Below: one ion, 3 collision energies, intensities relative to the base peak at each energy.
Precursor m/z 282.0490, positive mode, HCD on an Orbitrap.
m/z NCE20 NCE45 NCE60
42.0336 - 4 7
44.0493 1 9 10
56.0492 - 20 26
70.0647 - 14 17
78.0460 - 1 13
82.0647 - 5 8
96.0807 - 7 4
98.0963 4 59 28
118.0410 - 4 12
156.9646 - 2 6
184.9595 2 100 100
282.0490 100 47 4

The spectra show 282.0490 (C13H17BrNO+) as the strongest signal at low energy, with 184.9595 (C7H6BrO+) taking its place at high energy.
Question: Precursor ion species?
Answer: [M+H]+
Question: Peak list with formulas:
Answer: 184.9595 C7H6BrO+, 118.0410 C8H6O+, 98.0963 C6H12N+, 78.0460 C6H6+, 70.0647 C4H8N+, 56.0492 C3H6N+, 44.0493 C2H6N+
Question: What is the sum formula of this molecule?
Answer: C13H16BrNO
Question: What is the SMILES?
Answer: Brc1ccc2c(c1)CCC1(CCNCC1)O2
